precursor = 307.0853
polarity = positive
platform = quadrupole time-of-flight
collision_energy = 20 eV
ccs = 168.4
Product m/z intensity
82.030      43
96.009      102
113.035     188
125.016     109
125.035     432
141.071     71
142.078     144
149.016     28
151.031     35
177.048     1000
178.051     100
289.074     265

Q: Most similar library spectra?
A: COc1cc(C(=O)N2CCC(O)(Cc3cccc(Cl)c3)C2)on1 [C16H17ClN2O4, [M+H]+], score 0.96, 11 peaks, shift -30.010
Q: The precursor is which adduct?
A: [M+H]+
Q: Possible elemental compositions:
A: C12H18O7S (+2.3 ppm), C15H15ClN2O3 (+3.0 ppm), C8H17F3N4OS2 (-5.1 ppm); 66 CHNOPSFCl formulas within 10 ppm
Q: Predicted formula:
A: C15H15ClN2O3
Q: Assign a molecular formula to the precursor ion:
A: C15H16ClN2O3+
Q: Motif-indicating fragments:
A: 125.016 = chlorobenzyl
Q: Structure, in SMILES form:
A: o1ccc(C(=O)N2CCC(O)(Cc3cccc(Cl)c3)C2)n1
Q: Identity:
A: 3-[(3-chlorophenyl)methyl]-1-(1,2-oxazole-3-carbonyl)pyrrolidin-3-ol
